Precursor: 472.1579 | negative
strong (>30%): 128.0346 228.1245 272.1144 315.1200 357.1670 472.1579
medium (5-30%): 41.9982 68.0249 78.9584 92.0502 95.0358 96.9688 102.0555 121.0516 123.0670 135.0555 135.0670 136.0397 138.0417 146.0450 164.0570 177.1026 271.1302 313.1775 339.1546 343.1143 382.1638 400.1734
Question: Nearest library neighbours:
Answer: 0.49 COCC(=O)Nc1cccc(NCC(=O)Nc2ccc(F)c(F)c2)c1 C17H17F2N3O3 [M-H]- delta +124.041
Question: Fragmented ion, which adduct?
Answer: [M-H]-
Question: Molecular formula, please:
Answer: C20H23N7O7
Question: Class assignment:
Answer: Pterins and derivatives
Question: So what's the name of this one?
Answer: Calcium levofolinate
Question: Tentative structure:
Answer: C1Nc2[nH]c(N)nc(=O)c2N(C=O)C1CNc1ccc(C(=O)NC(CCC(=O)O)C(=O)O)cc1
Question: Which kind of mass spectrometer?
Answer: Orbitrap ID-X
Question: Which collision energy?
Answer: merged NCE 20/45/60
